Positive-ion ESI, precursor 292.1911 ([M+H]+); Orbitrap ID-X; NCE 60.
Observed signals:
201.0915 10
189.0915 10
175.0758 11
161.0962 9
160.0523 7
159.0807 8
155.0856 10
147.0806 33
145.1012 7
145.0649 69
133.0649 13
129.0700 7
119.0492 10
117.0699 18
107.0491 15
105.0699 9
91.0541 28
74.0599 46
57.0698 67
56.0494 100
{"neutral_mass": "291.1834", "precursor_ion": "C17H26NO3+", "fragments": "147.0806 C10H11O+, 145.0649 C10H9O+, 74.0599 C3H8NO+, 57.0698 C4H9+, 56.0494 C3H6N+", "diagnostic_ions": "91.0541 = benzyl/tropylium, 57.0698 = butyl cation", "formula": "C17H25NO3", "rdbe": "6", "class": "Benzenoids / Tetralins", "groups": "ketone, alcohol, secondary amine, benzene ring", "smiles": "C1CCc2c(OCC(O)CNC(C)(C)C)cccc2C1=O", "name": "Levobunolol"}
